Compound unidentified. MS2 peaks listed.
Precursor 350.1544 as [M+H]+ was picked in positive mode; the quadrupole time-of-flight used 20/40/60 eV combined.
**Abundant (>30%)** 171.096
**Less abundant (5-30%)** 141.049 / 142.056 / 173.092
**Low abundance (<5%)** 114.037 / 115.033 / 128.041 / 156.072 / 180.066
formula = C17H23N3O3S
smiles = CCC(C)c1csc(N(C)C(=O)c2[nH]c(C)c(C(=O)OC)c2C)n1
